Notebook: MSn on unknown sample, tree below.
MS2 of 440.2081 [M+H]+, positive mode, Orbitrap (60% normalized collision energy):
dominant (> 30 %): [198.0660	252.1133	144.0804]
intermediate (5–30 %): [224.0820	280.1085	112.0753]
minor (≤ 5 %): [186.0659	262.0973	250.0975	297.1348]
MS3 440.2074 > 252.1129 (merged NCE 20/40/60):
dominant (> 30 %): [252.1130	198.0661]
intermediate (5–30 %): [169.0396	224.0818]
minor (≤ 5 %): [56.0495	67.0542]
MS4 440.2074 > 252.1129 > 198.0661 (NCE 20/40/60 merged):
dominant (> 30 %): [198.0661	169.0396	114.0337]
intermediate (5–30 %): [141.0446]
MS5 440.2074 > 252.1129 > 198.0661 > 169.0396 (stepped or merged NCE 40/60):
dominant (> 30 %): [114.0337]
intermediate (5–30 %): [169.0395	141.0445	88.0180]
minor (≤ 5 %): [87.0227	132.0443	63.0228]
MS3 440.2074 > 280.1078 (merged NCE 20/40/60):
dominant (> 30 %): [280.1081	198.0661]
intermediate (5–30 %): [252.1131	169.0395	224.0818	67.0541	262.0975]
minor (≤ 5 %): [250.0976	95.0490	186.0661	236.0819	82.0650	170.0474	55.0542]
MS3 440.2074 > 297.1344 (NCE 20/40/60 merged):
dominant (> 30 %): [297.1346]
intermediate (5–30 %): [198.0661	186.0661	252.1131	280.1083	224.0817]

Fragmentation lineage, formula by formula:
C26H26N5O2+ -(C11H12N2O)-> C15H14N3O+ -(C4H6)-> C11H8N3O+ -(CH3N)-> C10H5N2O+
C26H26N5O2+ -(C10H12N2)-> C16H14N3O2+
C26H26N5O2+ -(C10H9N)-> C16H17N4O2+
Neutral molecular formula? C26H25N5O2. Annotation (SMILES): O=C(NCCc1c[nH]c2ccccc12)C1CCN(c2ncnc3c2oc2ccccc23)CC1.
